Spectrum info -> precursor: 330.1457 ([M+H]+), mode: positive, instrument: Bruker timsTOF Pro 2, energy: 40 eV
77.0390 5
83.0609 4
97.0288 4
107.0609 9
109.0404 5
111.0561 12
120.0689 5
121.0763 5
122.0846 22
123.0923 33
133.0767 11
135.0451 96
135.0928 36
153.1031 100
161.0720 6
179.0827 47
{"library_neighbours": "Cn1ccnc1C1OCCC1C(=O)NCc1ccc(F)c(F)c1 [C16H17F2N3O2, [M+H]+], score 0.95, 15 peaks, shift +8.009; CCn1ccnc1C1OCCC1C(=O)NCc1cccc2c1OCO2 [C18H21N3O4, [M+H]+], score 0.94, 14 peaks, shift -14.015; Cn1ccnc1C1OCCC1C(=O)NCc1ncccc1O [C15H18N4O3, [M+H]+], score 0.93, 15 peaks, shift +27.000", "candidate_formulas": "C10H25ClN5O3P (+0.2 ppm), C11H25Cl2N5O2 (-0.3 ppm), C17H19N3O4 (+2.6 ppm); 47 CHNOPSFCl formulas within 10 ppm", "formula": "C17H19N3O4", "groups": "amide, benzene ring, imidazole", "smiles": "O1CCC(C(=O)NCc2cccc3c2OCO3)C1c1nccn1C"}
